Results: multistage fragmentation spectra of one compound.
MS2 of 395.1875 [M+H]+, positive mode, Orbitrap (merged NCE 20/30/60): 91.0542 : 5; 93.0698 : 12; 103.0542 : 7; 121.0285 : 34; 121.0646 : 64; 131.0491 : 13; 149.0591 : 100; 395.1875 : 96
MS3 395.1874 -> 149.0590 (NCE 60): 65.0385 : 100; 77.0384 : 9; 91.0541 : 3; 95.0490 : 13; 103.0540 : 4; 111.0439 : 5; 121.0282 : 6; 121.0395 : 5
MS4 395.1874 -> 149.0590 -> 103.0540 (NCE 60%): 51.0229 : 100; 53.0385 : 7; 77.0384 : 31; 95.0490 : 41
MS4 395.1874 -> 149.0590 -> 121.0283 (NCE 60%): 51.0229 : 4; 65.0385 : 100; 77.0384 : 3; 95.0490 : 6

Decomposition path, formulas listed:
C22H24FN4O2+ -(C13H15FN4)-> C9H9O2+ -(CH2O2)-> C8H7+
C22H24FN4O2+ -(C13H15FN4)-> C9H9O2+ -(C2H4)-> C7H5O2+
Neutral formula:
C22H23FN4O2
SMILES:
CCOc1ccccc1C(=O)N1CCN(c2nccn2-c2ccccc2F)CC1
